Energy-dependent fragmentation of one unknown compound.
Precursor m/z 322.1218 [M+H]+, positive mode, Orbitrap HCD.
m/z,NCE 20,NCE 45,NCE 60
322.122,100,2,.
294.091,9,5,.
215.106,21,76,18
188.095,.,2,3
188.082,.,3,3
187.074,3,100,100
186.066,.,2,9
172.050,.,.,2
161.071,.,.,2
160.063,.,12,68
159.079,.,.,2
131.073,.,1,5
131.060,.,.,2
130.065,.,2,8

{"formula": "C15H19N3O3S", "smiles": "CCCS(=O)(=O)Nc1cccc(-c2ccc(OCC)nn2)c1"}
